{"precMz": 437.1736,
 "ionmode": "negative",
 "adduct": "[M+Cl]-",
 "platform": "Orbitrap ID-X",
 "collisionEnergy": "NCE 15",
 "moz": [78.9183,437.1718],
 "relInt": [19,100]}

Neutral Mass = 402.2042
Formula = C23H30O6
